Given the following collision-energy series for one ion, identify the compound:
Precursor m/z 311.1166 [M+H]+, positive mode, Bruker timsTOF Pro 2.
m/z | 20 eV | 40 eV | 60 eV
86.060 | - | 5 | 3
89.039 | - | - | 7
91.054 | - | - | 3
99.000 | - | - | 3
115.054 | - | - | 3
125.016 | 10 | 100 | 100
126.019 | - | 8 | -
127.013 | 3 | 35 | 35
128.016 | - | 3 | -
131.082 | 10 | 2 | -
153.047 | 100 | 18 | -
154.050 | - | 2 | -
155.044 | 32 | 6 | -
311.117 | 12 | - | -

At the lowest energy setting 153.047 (C9H10Cl+) is the base peak; at the highest, 125.016 (C7H6Cl+) is.
{"fragments": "153.047 C9H10Cl+; 131.082 C5H11N2O2+; 125.016 C7H6Cl+", "formula": "C15H19ClN2O3", "smiles": "CC(C)(C(=O)N1CCOC(C(N)=O)C1)c1ccccc1Cl"}
